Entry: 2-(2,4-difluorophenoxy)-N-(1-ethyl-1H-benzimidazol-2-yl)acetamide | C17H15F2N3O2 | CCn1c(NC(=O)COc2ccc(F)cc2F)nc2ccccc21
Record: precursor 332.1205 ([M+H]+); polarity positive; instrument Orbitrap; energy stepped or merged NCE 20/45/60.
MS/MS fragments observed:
> 30 %: 332.1206 [C17H16F2N3O2+], 133.0633 [C7H7N3+], 161.0946 [C9H11N3+]. 5–30 %: 188.0818 [C10H10N3O+], 174.1026 [C10H12N3+], 203.1053 [C11H13N3O+], 146.0711 [C8H8N3+], 175.0740 [C9H9N3O+], 119.0602 [C7H7N2+], 160.0505 [C8H6N3O+], 162.1025 [C9H12N3+]. ≤ 5 %: 160.0867 [C9H10N3+], 132.0681 [C8H8N2+], 134.0711 [C7H8N3+], 160.0997.
